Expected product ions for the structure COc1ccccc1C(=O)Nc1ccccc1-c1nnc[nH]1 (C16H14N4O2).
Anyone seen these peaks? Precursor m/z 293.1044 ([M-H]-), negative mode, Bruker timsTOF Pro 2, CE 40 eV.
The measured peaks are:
(93.034, 2) (115.029, 3) (117.045, 60) (142.041, 10) (156.057, 12) (157.042, 15) (158.059, 100) (173.083, 39) (185.047, 86) (232.074, 3) (234.067, 3) (249.078, 3) (259.064, 3) (261.078, 5) (277.073, 3) (293.104, 3)
CCS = 231.3
